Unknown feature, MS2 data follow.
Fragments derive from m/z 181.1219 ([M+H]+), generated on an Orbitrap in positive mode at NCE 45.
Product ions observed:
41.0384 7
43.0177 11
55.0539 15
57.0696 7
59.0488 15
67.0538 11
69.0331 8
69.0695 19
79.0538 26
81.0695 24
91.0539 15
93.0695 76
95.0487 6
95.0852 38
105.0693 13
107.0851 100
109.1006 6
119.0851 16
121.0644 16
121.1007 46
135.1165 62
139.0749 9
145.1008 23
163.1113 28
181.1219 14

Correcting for [M+H]+, the parent compound comes out at 181.1219 - 1.0073 = 180.1146 Da.
Tolerance 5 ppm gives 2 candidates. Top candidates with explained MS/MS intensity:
C11H16O2 -2.3 ppm, 96%
C6H17ClN4 +2.5 ppm, 1%
The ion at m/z 107.0851 discriminates the candidates: C11H16O2 gives C8H11+, while C6H17ClN4 offers no subformula.
Looks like C11H16O2 is the answer: fragments fit, -2.3 ppm, RDBE 4.
My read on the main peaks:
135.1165 C10H15+, loss of formic acid (or H2O + CO) (CH2O2)
121.1007 C9H13+, loss of C2H4O2
107.0851 C8H11+, loss of C3H6O2
95.0852 C7H11+, loss of C4H6O2
93.0695 C7H9+, loss of C4H8O2
Substructure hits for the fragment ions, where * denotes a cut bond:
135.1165 *C=C1C(*)(C)CCCC1(C)C
Natural-product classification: Terpenoids / Apocarotenoids
Source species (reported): Nicotiana tabacum, Vitis vinifera, Centipeda minima and 3 more
The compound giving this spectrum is Dihydroactinidiolide, C11H16O2, SMILES C1CCC(C)(C)C2=CC(=O)OC12C.
